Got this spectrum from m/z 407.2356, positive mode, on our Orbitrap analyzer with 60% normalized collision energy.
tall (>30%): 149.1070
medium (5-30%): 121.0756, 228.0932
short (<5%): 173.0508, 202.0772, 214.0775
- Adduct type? [M+H]+
- Formulas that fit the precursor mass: C25H30F4 (-0.1 ppm), C23H27FN6 (+0.5 ppm), C18H36ClN4O2P (+4.6 ppm), C12H29F3N8O4 (+4.8 ppm); 34 CHNOPSFCl formulas within 5 ppm
- Give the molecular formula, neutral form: C23H27FN6
- Main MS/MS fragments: 228.0932 C13H11FN3+; 149.1070 C9H13N2+; 121.0756 C7H9N2+
- Please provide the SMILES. CN(Cc1c2c(nn1C)CCCC2)C1CN(c2ccc(-c3ccc(F)cc3)nn2)C1
